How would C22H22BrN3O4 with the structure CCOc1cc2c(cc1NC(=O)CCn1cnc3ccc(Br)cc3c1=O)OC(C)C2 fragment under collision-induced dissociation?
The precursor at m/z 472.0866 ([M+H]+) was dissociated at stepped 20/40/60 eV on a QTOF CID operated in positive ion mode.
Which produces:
   Product m/z      intensity          label
--------------------------------------------
       149.060             10        C9H9O2+
       164.071             17      C9H10NO2+
       165.079             13      C9H11NO2+
       176.071              7     C10H10NO2+
       189.079              7     C11H11NO2+
       192.066              9     C10H10NO3+
       193.110              8     C11H15NO2+
       194.118              9     C11H16NO2+
       202.087             10     C12H12NO2+
       224.966             78     C8H6BrN2O+
       230.118              6     C14H16NO2+
       248.129             15     C14H18NO3+
       278.977            100   C11H8BrN2O2+
       472.087             25  C22H23BrN3O4+
